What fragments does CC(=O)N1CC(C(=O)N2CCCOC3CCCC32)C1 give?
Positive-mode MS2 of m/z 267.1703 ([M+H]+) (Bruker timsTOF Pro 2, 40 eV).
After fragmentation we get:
intense [> 30 %]: [126.0921, 154.1233]
moderate [5–30 %]: [142.1232, 112.0764, 110.0968, 96.0815, 196.1339, 226.1442, 84.0444, 67.0546, 85.0651, 124.1126]
CCS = 168.3
